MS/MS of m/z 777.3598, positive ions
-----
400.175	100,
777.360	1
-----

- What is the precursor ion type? [2M+Na]+
- Top-ranked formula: C21H23N5O2
- Fragmentation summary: 400.175 C21H23N5NaO2+
- How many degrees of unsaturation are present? 13
- MS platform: Bruker timsTOF Pro 2
- Which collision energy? stepped 20/40/60 eV
- CCS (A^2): 275.3
